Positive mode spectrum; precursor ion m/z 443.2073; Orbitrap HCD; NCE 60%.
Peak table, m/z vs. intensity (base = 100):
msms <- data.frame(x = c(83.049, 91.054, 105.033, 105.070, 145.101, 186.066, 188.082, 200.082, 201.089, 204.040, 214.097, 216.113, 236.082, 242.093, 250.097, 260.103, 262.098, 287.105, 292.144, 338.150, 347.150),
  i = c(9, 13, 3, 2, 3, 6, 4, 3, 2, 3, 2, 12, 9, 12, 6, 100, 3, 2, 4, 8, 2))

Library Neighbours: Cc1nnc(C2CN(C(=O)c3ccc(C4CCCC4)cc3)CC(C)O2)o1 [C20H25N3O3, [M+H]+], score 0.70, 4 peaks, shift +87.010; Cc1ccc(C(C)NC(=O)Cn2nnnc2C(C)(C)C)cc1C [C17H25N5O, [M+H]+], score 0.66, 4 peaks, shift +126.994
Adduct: [M+H]+
Formula: C26H26N4O3
Diagnostic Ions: 91.054 = benzyl/tropylium
Smiles: COc1cccc(NC(=O)c2cnn3c2NC2=C(C(=O)CC(C)(C)C2)C3c2ccccc2)c1
